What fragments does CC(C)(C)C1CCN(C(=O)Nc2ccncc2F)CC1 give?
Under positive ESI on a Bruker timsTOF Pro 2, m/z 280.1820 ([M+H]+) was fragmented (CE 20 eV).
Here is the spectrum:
280.1828:999[C15H23FN3O+] 142.1600:543[C9H20N+] 139.0309:381[C6H4FN2O+] 168.1392:130[C10H18NO+] 114.0361:24
Ion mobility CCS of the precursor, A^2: 173.3
